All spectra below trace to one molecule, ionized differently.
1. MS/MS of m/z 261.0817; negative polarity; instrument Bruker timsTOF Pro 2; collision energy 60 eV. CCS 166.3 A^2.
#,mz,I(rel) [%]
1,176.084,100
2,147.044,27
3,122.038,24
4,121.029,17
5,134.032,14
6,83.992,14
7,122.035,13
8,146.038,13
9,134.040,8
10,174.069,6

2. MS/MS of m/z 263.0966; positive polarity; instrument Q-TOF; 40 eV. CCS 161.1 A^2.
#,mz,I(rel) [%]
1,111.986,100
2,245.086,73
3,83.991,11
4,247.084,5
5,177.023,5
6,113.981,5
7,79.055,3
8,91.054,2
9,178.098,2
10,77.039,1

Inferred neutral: 262.0890 from 261.0817 as [M-H]-, 262.0893 from 263.0966 as [M+H]+
Q: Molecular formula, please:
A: C12H14N4OS
Q: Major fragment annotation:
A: from the [M-H]- precursor, 176.084 C9H10N3O-, 147.044 C7H5N3O-, 122.035 C5H4N3O-, 121.029 C5H3N3O-, 83.992 C3H2NS-
Q: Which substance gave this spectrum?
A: N-(5-cyclopentyl-1H-pyrazol-3-yl)-1,3-thiazole-4-carboxamide
Q: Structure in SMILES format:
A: O=C(Nc1cc(C2CCCC2)[nH]n1)c1cscn1
